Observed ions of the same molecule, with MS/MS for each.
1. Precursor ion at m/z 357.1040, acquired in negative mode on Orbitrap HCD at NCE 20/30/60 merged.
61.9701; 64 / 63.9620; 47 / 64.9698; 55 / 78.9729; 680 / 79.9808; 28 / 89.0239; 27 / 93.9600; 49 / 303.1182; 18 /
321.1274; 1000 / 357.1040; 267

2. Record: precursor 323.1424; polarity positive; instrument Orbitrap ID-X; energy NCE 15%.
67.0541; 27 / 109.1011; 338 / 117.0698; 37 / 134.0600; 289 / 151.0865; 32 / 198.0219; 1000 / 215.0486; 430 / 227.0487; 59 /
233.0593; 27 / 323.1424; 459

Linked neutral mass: 322.1346 from 357.1040 as [M+Cl]-; 322.1351 from 323.1424 as [M+H]+
1. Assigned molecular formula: C16H22N2O3S
2. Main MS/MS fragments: from the [M+Cl]- precursor, 321.1274 C16H21N2O3S-, 78.9729 HNO2S-, 64.9698 HO2S-, 63.9620 O2S-, 61.9701 NOS-
3. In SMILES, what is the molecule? NS(=O)(=O)Cc1cccc(C(=O)NC2CC23CCCCC3)c1
